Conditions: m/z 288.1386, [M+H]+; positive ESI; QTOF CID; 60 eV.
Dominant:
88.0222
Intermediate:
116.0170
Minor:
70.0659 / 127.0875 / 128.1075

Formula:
C12H21N3O3S
What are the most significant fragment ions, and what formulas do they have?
127.0875 C6H11N2O+; 116.0170 C4H6NOS+; 88.0222 C3H6NS+
Propose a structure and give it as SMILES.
CC(CNC(=O)CN1CSCC1=O)N1CCOCC1
